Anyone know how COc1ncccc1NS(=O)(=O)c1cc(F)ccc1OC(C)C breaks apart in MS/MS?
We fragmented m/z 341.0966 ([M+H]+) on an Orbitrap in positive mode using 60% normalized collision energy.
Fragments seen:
ions = {
    52.0306: 3,
    54.0337: 3,
    55.0415: 4,
    79.0414: (47, "C5H5N+"),
    82.0523: (3, "C4H6N2+"),
    93.0207: (4, "C5H3NO+"),
    95.0363: (13, "C5H5NO+"),
    95.0601: (29, "C5H7N2+"),
    96.0441: (3, "C5H6NO+"),
    106.0523: (3, "C6H6N2+"),
    107.0363: (37, "C6H5NO+"),
    110.0472: (100, "C5H6N2O+"),
    111.0551: (3, "C5H7N2O+"),
    122.0234: 3,
    123.0551: (37, "C6H7N2O+"),
    124.0629: (25, "C6H8N2O+"),
    125.0707: (68, "C6H9N2O+"),
    140.0340: 12,
    159.0065: 3,
    161.0020: 3
}
